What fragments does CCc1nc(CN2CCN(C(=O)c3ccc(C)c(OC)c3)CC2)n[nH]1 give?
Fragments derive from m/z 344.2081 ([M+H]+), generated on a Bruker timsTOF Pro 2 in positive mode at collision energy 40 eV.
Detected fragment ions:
s [30-100%]	149.060
m [5-30%]	91.055; 121.066
w [0-5%]	77.040; 192.103; 247.145
